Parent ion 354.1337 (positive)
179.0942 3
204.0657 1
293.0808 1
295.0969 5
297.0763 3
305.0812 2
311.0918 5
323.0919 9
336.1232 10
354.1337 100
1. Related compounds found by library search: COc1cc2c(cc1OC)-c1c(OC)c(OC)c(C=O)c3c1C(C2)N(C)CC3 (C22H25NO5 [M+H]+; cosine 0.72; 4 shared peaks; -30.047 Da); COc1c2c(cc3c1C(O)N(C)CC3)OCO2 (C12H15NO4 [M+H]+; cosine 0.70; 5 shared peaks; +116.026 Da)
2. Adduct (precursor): [M+H]+
3. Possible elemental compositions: C11H21FN5O5P (0.0 ppm), C20H19NO5 (+0.3 ppm), C9H23F3N5O2PS (+0.6 ppm), C21H20FNOS (+4.1 ppm), C13H21F6NOS (+4.6 ppm); 37 CHNOPSFCl formulas within 5 ppm
4. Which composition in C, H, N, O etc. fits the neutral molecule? C20H19NO5
5. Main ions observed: 336.1232 C20H18NO4+; 323.0919 C19H15O5+; 311.0918 C18H15O5+; 295.0969 C18H15O4+; 179.0942 C10H13NO2+
6. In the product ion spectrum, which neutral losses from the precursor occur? H2O (water) to 336.1232; CH5N (methylamine) to 323.0919
7. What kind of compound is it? Indanones
8. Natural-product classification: Alkaloids / Tyrosine alkaloids
9. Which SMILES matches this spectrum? COc1cc2c(cc1O)C1(Cc3ccc4c(c3C1=O)OCO4)N(C)CC2
10. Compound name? Parfumine
11. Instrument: Orbitrap ID-X
12. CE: NCE 20%
